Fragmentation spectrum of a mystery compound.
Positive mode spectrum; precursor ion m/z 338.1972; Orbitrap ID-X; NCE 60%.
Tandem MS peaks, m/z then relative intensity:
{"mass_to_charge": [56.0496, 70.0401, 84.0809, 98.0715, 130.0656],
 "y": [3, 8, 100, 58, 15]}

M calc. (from [M+H]+): 338.1972 - 1.0073 = 337.1899 Da
Against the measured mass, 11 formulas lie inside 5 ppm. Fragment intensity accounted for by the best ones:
C19H23N5O -1.0 ppm, 100%
C14H23F4N5 +2.9 ppm, 92%
C16H24FN5O2 -4.4 ppm, 100%
Coverage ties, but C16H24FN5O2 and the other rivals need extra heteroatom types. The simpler C19H23N5O is right (-1.0 ppm; RDBE 11).
Proposed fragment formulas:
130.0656 C9H8N+, loss of C10H16N4O; indolylmethyl (quinolinium)
98.0715 C4H8N3+, loss of C15H16N2O
84.0809 C5H10N+, loss of C14H14N4O; tetrahydropyridinium (piperidine type)
70.0401 C2H4N3+, loss of C17H20N2O
Solution: 1-[2-(4-ETHYL-4H-1,2,4-TRIAZOL-3-YL)PIPERIDIN-1-YL]-2-(1H-INDOL-3-YL)ETHAN-1-ONE (C19H23N5O), SMILES CCn1cnnc1C1CCCCN1C(=O)Cc1c[nH]c2ccccc12.
